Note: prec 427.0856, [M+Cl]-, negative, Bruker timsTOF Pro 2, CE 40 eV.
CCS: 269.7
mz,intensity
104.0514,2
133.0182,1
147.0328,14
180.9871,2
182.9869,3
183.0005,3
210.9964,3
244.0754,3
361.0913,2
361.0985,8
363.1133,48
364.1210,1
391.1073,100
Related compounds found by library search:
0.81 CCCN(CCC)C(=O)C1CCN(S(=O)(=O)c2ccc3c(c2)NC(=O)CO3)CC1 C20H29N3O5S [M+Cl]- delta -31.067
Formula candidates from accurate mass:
C12H23F3N4O3S2 (-0.4 ppm), C17H17F5N2O3 (+0.7 ppm), C17H20N4O5S (+1.9 ppm), C15H17ClF4N6 (+5.8 ppm), C16H19F3N2O6 (-8.5 ppm); 163 CHNOPSFCl formulas within 10 ppm
Which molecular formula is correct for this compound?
C17H20N4O5S
Assign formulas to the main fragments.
391.1073 C17H19N4O5S-; 363.1133 C16H19N4O4S-; 361.0985 C16H17N4O4S-
What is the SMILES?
CCn1cc(C2CN(S(=O)(=O)c3ccc4c(c3)NC(=O)CO4)CCO2)cn1
